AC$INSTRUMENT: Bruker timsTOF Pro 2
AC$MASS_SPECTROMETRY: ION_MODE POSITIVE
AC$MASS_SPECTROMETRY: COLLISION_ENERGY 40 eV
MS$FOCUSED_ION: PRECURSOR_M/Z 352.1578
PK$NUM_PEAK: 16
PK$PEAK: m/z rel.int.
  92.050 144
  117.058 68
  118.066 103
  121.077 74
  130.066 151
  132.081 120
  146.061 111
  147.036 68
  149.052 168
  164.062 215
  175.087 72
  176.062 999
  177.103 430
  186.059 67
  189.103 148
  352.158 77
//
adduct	[M+H]+
formula	C19H18FN5O
smiles	CN1C(=O)CC(CNc2ncnc3cccc(F)c23)C1c1cccnc1
